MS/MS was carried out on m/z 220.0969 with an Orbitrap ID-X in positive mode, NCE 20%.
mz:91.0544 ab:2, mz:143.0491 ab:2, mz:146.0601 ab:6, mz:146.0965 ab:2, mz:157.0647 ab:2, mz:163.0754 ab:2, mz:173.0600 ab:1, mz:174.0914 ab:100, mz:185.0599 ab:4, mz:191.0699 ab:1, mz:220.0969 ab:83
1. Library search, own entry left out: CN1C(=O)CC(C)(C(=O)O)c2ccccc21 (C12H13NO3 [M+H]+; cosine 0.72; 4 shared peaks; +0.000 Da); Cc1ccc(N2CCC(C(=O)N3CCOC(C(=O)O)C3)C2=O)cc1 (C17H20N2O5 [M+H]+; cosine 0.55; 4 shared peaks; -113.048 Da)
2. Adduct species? [M+H]+
3. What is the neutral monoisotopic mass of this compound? 219.0895
4. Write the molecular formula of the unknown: C12H13NO3
5. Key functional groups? carboxylic acid; lactam; benzene ring
6. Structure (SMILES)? O=C1CCC(C(=O)O)(c2ccccc2)CN1
7. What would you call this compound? 6-oxo-3-phenylpiperidine-3-carboxylic acid
